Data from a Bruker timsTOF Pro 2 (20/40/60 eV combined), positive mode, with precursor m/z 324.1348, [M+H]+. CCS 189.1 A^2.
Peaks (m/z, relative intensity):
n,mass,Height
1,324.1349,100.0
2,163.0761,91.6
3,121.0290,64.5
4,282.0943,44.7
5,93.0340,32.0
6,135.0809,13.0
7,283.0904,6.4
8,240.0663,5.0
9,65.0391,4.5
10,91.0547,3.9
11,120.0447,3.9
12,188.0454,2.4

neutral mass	323.1270
precursor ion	C18H18N3O3+
fragments	93.0340 C6H5O+; 91.0547 C7H7+; 65.0391 C5H5+
formula	C18H17N3O3
rdbe	12
groups	amide; benzene ring
name	N-[4-(1,3,4-oxadiazol-2-yl)phenyl]-3-propoxybenzamide
smiles	CCCOc1cccc(C(=O)Nc2ccc(-c3nnco3)cc2)c1
